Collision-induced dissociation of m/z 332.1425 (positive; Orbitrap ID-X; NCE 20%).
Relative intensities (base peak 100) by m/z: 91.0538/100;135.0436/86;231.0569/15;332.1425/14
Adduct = [M+H]+
Formula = C17H21N3O2S
Precursor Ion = C17H22N3O2S+
Fragments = 135.0436 C8H7O2+, 91.0538 C7H7+
Smiles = CCc1nnc(C2CCN(C(=O)c3ccccc3OC)CC2)s1
